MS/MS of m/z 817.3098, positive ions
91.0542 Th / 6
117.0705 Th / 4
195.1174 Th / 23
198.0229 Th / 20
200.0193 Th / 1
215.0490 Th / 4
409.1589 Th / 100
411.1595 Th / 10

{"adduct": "[2M+H]+", "formula": "C23H24N2O3S", "fragments": "198.0229 C8H8NO3S+, 195.1174 C15H15+, 117.0705 C9H9+, 91.0542 C7H7+", "smiles": "CC(NC(=O)c1ccc(NS(C)(=O)=O)cc1)C(c1ccccc1)c1ccccc1", "instrument": "Bruker timsTOF Pro 2", "collision_energy": "stepped 20/40/60 eV", "ccs": "287.5"}
